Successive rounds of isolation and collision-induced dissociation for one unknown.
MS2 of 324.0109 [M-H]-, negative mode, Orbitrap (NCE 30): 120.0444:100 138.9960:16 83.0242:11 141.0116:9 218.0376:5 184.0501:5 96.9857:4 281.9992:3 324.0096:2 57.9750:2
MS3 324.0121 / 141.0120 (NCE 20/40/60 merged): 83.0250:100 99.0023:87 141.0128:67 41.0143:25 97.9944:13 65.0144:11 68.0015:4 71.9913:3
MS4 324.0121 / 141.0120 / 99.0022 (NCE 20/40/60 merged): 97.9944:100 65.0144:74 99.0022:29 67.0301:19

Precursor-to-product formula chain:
C12H10N3O4S2-, minus C7H5NO3S gives C5H5N2OS-, minus C2H2O gives C3H3N2S-
Formula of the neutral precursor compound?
C12H11N3O4S2
SMILES:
CC(=O)Nc1ncc(S(=O)(=O)NC(=O)c2ccccc2)s1
